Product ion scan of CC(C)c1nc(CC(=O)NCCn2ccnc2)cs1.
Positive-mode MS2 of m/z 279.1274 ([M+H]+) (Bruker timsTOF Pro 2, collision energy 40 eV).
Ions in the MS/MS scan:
+++ (over 30%):
140.0531, 167.0642, 211.0906
+ (up to 5%):
70.9958, 142.0329
